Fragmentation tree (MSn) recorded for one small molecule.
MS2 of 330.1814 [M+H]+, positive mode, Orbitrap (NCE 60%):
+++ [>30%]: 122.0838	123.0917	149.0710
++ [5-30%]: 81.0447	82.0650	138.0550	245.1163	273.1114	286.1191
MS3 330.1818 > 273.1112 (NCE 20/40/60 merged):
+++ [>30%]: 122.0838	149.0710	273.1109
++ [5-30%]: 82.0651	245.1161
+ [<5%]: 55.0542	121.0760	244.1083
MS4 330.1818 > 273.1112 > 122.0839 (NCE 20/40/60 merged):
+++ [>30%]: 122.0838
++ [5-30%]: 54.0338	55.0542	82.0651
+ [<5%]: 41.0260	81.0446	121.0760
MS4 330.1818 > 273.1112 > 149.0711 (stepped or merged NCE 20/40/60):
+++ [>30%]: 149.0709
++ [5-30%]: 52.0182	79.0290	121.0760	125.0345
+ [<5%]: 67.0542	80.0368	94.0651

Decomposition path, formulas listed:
C18H24N3O3+ -(C4H9)-> C14H15N3O3+ -(C7H5NO3)-> C7H10N2+
C18H24N3O3+ -(C4H9)-> C14H15N3O3+ -(C6H6NO2)-> C8H9N2O+
Question: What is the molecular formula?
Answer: C18H23N3O3
Question: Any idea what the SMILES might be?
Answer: CC(C)Oc1cc(NC(=O)c2cnc3n2CCCC3)ccc1OC
